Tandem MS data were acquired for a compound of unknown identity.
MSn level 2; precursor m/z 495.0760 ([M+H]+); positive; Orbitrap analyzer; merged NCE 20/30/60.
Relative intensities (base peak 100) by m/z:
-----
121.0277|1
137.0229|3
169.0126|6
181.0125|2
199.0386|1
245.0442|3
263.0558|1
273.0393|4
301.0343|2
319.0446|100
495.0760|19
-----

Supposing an [M+H]+ ion, M works out to 495.0760 - 1.0073 = 494.0687 Da.
Accurate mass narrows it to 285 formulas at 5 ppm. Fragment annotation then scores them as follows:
C20H13F3N4O8 +0.4 ppm, 100%
C15H19FN6O8S2 -0.5 ppm, 100%
C21H18O14 -1.9 ppm, 99%
Tie-break: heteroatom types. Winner C21H18O14 (-1.9 ppm, RDBE 13); runner-up C20H13F3N4O8 needs more element kinds.
Explaining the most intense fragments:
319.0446 C15H11O8+, loss of an anhydro-hexuronic acid (C6H8O6)
273.0393 C14H9O6+, loss of C7H10O8
Identification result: Hibifolin (C21H18O14) with SMILES c1(O)ccc(-c2oc3c(OC4OC(C(=O)O)C(O)C(O)C4O)c(O)cc(O)c3c(=O)c2O)cc1O.
Structural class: Flavonoids
Usual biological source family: Malvaceae
